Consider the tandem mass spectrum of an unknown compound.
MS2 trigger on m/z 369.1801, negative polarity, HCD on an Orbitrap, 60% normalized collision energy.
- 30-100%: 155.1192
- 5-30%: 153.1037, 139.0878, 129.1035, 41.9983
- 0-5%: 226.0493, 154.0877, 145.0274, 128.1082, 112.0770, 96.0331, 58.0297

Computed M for [M-H]-: 369.1801 + 1.0073 = 370.1874
31 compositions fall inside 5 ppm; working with C19H25F3N2O2 (+1.5 ppm; RDBE 7).
Assign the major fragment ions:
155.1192 C8H15N2O-, loss of C11H9F3O
153.1037 C8H13N2O-, loss of C11H11F3O
139.0878 C7H11N2O-, loss of C12H13F3O
129.1035 C6H13N2O-, loss of C13H11F3O
128.1082 C7H14NO-, loss of C12H10F3NO
41.9983 CNO-, loss of C18H24F3NO; cyanate
Spectrum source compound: CCC(C)C(NC(C)=O)C(=O)NC1CC(c2ccc(C(F)(F)F)cc2)C1, C19H25F3N2O2.
